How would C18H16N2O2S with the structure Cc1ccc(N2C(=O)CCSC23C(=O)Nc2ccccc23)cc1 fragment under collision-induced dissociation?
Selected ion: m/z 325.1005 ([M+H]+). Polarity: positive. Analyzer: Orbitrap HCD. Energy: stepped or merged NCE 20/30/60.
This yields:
(106.0651 239) [C7H8N+] (120.0808 287) [C8H10N+] (162.0373 216) [C9H8NS+] (162.0910 408) [C10H12NO+] (190.0317 862) [C10H8NOS+] (218.0268 1000) [C11H8NO2S+] (237.1019 531) [C15H13N2O+] (325.1003 244) [C18H17N2O2S+]
